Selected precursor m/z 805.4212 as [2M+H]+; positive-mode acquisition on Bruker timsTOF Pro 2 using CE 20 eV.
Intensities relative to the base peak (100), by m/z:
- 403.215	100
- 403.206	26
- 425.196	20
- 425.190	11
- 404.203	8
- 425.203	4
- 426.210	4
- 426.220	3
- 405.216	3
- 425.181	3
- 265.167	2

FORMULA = C21H27FN4O3
SMILES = COc1ccc(C(=O)N2CCCC(n3ncc(N(C)C(C)C)cc3=O)C2)c(F)c1
